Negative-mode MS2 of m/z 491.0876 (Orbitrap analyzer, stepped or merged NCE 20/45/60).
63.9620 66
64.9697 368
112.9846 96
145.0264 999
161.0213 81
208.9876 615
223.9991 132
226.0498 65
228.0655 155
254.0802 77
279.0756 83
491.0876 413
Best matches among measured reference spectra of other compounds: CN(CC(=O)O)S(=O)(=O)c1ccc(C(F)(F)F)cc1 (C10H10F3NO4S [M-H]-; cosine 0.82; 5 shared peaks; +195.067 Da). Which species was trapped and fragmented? [M-H]-. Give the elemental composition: C23H19F3N2O5S. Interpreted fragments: 64.9697 HO2S-; 63.9620 O2S-. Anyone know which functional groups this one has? amide, sulfonamide, benzene ring, trifluoromethyl. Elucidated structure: O=C(Nc1ccc2c(c1)OCCO2)c1ccc(CNS(=O)(=O)c2cccc(C(F)(F)F)c2)cc1.
